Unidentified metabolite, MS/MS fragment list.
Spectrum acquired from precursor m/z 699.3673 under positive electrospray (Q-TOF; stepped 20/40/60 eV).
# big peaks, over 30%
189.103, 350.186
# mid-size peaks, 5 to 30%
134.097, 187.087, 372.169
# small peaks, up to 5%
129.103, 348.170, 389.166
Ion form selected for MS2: [2M+H]+. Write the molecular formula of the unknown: C21H23N3O2. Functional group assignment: amide, lactam, aniline nitrogen, benzene ring. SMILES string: C1(=O)c2cc(NCC(=O)N3CCCc4ccccc43)ccc2CCN1C.
